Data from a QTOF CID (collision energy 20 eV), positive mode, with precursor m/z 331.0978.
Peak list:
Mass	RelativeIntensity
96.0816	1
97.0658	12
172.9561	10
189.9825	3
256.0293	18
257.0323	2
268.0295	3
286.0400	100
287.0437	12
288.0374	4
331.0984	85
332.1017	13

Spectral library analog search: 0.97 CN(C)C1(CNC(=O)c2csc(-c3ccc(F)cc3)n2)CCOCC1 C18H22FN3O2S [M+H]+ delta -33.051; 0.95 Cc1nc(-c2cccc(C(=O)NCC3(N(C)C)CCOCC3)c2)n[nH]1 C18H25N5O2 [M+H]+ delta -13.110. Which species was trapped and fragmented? [M+H]+. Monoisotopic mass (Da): 330.0902. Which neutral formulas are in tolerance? C15H20Cl2N2O2 (+1.0 ppm), C14H14N6O2S (+1.9 ppm), C12H21Cl2FN2O3 (-2.4 ppm), C21H15ClN2 (-5.6 ppm), C11H16Cl2N8 (+9.2 ppm); 85 CHNOPSFCl formulas within 10 ppm. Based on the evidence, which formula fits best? C15H20Cl2N2O2. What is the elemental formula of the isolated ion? C15H21Cl2N2O2+. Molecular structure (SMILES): CN(C)C1(CNC(=O)c2ccc(Cl)c(Cl)c2)CCOCC1.
